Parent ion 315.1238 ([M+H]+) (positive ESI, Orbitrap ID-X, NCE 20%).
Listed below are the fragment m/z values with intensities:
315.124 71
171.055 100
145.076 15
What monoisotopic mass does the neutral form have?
314.1168
Elemental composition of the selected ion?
C19H15N4O+
Main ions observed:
171.055 C10H7N2O+, 145.076 C9H9N2+
Which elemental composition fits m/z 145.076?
C9H9N2+
Precursor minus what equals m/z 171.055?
C9H8N2
What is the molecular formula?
C19H14N4O
What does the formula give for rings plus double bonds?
15
Into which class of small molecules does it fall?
Quinolines and derivatives
Functional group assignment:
urea, benzene ring, pyridine
Tentative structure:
O=C(Nc1ccc2ncccc2c1)Nc1ccc2ncccc2c1
Putative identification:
1,3-Di-6-quinolylurea
